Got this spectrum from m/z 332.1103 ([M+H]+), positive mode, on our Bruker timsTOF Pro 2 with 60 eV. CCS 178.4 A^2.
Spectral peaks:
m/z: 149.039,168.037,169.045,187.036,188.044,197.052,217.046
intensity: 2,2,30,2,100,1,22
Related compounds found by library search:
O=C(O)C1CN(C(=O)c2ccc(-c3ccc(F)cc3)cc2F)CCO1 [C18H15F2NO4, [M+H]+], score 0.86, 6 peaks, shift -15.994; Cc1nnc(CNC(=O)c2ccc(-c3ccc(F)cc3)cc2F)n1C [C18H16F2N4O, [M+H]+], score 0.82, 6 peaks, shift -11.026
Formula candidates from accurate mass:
C18H15F2NO3 (+3.1 ppm), C16H17F4NS (+3.7 ppm), C11H18FN7S2 (-5.7 ppm); 64 CHNOPSFCl formulas within 10 ppm
Based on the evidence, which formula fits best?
C18H15F2NO3
Molecular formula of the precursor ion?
C18H16F2NO3+
Structure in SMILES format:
O=C(O)C1CCN(C(=O)c2ccc(-c3ccc(F)cc3)cc2F)C1
